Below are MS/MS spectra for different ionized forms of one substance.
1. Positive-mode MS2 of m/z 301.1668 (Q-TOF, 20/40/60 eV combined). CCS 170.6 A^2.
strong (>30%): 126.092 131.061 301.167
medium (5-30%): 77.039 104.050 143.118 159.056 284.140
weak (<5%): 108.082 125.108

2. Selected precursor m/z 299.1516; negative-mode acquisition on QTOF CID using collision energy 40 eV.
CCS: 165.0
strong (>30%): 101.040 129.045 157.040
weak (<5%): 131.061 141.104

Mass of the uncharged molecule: 300.1595 from 301.1668 as [M+H]+, 300.1589 from 299.1516 as [M-H]-.
FORMULA: C16H20N4O2
FRAGMENTS: from the [M-H]- precursor, 157.040 C9H5N2O-; 129.045 C8H5N2-
NAME: 2-{1-[2-(1H-indazol-3-yl)acetyl]piperidin-3-yl}acetamide
SMILES: NC(=O)CC1CCCN(C(=O)Cc2n[nH]c3ccccc23)C1
